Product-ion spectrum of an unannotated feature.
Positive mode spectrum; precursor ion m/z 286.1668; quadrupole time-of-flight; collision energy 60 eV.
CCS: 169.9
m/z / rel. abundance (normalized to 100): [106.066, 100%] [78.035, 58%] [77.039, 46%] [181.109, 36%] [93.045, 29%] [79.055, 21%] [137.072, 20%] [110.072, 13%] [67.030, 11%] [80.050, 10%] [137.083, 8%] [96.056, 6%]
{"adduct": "[M+H]+", "neutral_mass": "285.1590", "precursor_ion": "C15H20N5O+", "formula": "C15H19N5O", "rdbe": "9", "smiles": "CC(Nc1cc(N2CCOCC2)ncn1)c1cccnc1"}
